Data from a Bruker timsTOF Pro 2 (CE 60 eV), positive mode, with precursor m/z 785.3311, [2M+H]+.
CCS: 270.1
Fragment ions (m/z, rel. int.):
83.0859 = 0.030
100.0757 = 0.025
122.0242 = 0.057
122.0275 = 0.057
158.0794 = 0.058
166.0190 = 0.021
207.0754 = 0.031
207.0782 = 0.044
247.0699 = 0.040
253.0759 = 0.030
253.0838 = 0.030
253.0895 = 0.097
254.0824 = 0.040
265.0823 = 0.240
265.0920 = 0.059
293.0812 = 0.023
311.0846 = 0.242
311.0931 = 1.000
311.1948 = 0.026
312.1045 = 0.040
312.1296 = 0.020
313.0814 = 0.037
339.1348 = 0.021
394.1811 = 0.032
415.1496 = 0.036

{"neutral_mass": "392.1617", "formula": "C16H28N2O7S", "fragments": "158.0794 C7H12NO3+; 122.0275 C3H8NO2S+; 122.0242 C6H4NO2+", "smiles": "CS(=O)(=O)N(CC(=O)O)CC1CN(C(=O)COC2CCCCC2)CCO1"}
